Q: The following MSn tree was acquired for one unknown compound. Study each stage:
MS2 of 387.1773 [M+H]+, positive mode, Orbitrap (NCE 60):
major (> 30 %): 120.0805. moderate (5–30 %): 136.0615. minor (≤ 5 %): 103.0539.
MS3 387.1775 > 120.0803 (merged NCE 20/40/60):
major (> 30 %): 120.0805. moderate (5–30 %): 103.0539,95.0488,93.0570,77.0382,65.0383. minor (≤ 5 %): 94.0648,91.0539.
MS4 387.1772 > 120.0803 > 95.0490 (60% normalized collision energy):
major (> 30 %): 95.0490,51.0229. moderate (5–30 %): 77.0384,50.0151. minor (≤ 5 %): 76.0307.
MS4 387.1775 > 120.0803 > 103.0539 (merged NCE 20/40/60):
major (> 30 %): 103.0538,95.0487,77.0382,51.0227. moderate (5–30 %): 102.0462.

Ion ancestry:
C18H23N6O4+ -(C10H13N5O4)-> C8H10N+ -(H3N)-> C8H7+
{"formula": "C18H22N6O4", "smiles": "OC1C(CO)OC(n2cnc3c(NCCc4ccc(N)cc4)ncnc32)C1O", "name": "APNEA"}
